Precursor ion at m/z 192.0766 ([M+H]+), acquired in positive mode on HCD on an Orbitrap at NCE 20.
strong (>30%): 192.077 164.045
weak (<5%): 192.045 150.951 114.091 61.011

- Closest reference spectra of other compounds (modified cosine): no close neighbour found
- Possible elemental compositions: C9H9N3O2 (-0.8 ppm)
- Formula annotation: C9H9N3O2
- Parent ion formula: C9H10N3O2+
- Predicted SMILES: CCn1nnc2cc(C(=O)O)ccc21
